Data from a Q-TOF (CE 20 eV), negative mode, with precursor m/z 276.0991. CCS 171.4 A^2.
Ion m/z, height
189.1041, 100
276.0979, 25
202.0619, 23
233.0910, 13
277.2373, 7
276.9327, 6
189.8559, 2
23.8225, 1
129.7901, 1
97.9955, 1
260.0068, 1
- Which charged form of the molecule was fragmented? [M-H]-
- Which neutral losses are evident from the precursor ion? CHNO (isocyanic acid) to 233.0910
- Which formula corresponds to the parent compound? C13H15N3O4
- Name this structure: 3-[(1-carbamoylpyrrolidin-3-yl)carbamoyl]benzoic acid
- Putative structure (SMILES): NC(=O)N1CCC(NC(=O)c2cccc(C(=O)O)c2)C1
